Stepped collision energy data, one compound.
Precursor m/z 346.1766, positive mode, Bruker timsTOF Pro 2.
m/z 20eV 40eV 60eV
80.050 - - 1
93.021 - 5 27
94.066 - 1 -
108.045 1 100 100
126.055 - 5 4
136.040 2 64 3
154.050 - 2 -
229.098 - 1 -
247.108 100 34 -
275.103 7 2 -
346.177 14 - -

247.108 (C13H15N2O3+) rules the low-energy spectrum, and 108.045 (C6H6NO+) rules the high-energy one.
What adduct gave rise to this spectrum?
[M+H]+
Q: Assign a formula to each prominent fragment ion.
247.108 C13H15N2O3+, 136.040 C7H6NO2+, 108.045 C6H6NO+, 93.021 C5H3NO+
Which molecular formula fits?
C18H23N3O4
Annotated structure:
COc1cccc(C(=O)N2C(C(=O)N3CCCC3)CC3OCCC32)n1
